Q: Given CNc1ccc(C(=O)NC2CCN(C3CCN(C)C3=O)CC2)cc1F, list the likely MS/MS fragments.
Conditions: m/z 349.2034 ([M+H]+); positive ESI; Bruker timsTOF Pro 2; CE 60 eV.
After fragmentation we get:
{77.0392, 295}
{83.0298, 53}
{95.0298, 41}
{96.0378, 53}
{97.0454, 268}
{99.0923, 24}
{104.0500, 119}
{124.0561, 612}
{152.0510, 999}
